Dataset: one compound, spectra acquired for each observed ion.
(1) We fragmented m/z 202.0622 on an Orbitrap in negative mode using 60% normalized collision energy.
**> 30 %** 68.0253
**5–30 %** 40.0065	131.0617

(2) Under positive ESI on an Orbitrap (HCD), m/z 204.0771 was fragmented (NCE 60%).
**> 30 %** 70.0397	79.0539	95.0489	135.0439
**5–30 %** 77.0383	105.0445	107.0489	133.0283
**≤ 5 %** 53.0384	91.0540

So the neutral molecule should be 203.0695 from 202.0622 as [M-H]-, 203.0698 from 204.0771 as [M+H]+.
Q: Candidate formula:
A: C10H9N3O2
Q: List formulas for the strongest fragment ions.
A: from the [M+H]+ precursor, 135.0439 C8H7O2+; 107.0489 C7H7O+; 95.0489 C6H7O+; 79.0539 C6H7+; 70.0397 C2H4N3+
Q: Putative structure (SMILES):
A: O=C(O)c1ccccc1Cn1cncn1
